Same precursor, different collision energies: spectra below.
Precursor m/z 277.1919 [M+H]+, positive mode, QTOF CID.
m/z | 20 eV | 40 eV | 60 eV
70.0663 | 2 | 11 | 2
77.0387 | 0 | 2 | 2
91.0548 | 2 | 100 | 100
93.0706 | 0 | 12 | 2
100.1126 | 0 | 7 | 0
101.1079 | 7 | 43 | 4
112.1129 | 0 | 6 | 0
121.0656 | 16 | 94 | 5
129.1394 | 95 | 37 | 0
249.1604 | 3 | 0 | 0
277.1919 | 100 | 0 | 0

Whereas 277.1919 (C16H25N2O2+) is the most intense fragment under gentle conditions, 91.0548 (C7H7+) prevails under harsh ones.
Fragments: 129.1394 C7H17N2+; 121.0656 C8H9O+; 101.1079 C5H13N2+; 93.0706 C7H9+; 91.0548 C7H7+; 70.0663 C4H8N+
Formula: C16H24N2O2
Smiles: CCCN(C(=O)Cc1ccccc1OC)C1CCNC1
